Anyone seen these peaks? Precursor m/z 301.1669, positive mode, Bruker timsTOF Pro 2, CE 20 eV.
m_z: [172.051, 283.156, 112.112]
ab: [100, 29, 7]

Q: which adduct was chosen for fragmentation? [M+H]+
exact_mass_neutral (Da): 300.1586
Formulas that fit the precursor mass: C10H26Cl2N6 (+0.1 ppm), C11H23F3N4S (+0.2 ppm), C8H22ClFN8O (+2.4 ppm), C16H20N4O2 (+3.3 ppm); 24 CHNOPSFCl formulas within 10 ppm
Formula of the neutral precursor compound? C16H20N4O2
Annotate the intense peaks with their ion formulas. 283.156 C16H19N4O+; 172.051 C9H6N3O+; 112.112 C7H14N+
Losses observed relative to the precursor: H2O (water) to 283.156
Common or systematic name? N-cyclopropyl-N-(2-hydroxy-2-methylpropyl)-4-(1H-1,2,4-triazol-5-yl)benzamide
SMILES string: CC(C)(O)CN(C(=O)c1ccc(-c2ncn[nH]2)cc1)C1CC1
